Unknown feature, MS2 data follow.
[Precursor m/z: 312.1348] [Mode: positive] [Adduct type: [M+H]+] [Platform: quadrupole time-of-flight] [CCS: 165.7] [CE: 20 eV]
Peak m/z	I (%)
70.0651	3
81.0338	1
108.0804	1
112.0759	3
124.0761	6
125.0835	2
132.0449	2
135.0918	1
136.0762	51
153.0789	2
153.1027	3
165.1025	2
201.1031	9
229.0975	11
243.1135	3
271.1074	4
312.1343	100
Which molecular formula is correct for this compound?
C17H17N3O3
2D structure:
Cc1cc(C2CCCN2C(=O)COc2cccc(C#N)c2)on1
